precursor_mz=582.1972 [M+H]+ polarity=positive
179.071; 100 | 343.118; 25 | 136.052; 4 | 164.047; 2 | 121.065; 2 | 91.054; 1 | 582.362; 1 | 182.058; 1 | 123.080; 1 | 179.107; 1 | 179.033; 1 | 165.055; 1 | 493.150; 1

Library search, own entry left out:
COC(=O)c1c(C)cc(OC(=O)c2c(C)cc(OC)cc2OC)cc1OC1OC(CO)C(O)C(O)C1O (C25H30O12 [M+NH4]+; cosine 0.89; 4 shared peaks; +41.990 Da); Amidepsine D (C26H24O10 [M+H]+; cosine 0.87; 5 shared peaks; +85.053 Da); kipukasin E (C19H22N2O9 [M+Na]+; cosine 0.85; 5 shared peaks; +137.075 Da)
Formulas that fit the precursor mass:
C30H31NO11 (+0.4 ppm), C14H30F6N9O7P (-1.9 ppm), C21H31ClF3N9O3S (-2.1 ppm); 307 CHNOPSFCl formulas within 5 ppm
So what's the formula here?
C30H31NO11
Write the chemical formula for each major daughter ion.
343.118 C19H19O6+, 179.071 C10H11O3+, 136.052 C8H8O2+
Assigned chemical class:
Depsides and depsidones
Which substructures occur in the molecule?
carboxylic acid; ester; amide; phenol; methoxy; benzene ring
Compound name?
Amidepsine E
Report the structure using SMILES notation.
COc1cc(C)c(C(=O)Oc2cc(C)c(C(=O)Oc3cc(C)c(C(=O)NC(C)C(=O)O)c(O)c3)c(OC)c2)c(OC)c1
Instrument:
Orbitrap ID-X
Which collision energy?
NCE 15/20/30/60 merged
